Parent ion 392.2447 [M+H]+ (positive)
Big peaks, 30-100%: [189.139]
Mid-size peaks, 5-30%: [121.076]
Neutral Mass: 391.2372
Candidate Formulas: C15H31ClFN9 (-0.2 ppm), C23H29N5O (+0.5 ppm), C11H32F2N9O2P (-2.7 ppm); 19 CHNOPSFCl formulas within 5 ppm
Formula: C23H29N5O
Fragments: 189.139 C12H17N2+, 121.076 C7H9N2+
Smiles: CC(C)(C#N)c1ccc(NC(=O)NC2CCCc3cn(C4CCCC4)nc32)cc1
Instrument: Orbitrap ID-X
Collision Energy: NCE 30%
